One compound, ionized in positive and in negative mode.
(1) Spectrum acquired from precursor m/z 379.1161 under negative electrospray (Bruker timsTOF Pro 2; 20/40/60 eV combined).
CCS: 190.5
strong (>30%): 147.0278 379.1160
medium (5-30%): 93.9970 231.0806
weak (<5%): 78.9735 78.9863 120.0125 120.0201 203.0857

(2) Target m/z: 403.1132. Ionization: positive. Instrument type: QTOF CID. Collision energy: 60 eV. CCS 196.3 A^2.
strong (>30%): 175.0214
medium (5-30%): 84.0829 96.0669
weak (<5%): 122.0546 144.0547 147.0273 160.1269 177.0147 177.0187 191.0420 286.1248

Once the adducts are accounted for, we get 380.1234 from 379.1161 as [M-H]-; 380.1240 from 403.1132 as [M+Na]+.
{"formula": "C18H24N2O3S2", "fragments": "from the [M+Na]+ precursor, 175.0214 C10H7OS+, 144.0547 C8H9NaO+", "smiles": "N(CCC1CCCCN1C(=O)c1cc2cc(C)ccc2s1)S(C)(=O)=O"}
